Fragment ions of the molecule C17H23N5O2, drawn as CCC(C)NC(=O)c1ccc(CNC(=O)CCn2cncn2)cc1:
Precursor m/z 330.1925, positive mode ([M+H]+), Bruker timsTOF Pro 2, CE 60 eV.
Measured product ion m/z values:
abundant (over 30%): 106.065; 105.058; 91.055; 115.054 | less abundant (5 to 30%): 118.042; 89.039; 116.052; 134.061; 105.034; 142.066; 104.050; 77.039
